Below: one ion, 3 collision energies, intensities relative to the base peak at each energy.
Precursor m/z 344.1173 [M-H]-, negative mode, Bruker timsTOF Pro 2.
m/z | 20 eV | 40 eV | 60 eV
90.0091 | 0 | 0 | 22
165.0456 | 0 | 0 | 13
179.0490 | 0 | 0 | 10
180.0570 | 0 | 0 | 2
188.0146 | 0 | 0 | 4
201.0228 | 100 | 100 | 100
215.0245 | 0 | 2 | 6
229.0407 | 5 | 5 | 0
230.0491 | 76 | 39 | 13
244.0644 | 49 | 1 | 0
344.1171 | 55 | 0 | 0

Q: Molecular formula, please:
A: C18H20ClN3O2
Q: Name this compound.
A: 8-chloro-4-{[(4-hydroxyoxan-4-yl)methyl](methyl)amino}-6-methylquinoline-3-carbonitrile
Q: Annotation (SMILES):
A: Cc1cc(Cl)c2ncc(C#N)c(N(C)CC3(O)CCOCC3)c2c1
